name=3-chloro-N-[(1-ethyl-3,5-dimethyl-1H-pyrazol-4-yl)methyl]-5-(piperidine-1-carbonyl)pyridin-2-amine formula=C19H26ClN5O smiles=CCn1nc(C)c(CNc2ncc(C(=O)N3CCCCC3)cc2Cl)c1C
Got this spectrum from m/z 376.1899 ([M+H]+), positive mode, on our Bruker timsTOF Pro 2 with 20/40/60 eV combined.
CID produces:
+++, above 30% of base peak	109.077 [C6H9N2+] / 125.108 [C7H13N2+] / 137.108 [C8H13N2+] / 376.191 [C19H27ClN5O+]
++, 5-30%	155.001 [C6H4ClN2O+] / 252.090 [C12H15ClN3O+]
+, below 5%	97.077 [C5H9N2+] / 240.090 [C11H15ClN3O+]
CCS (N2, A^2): 199.4
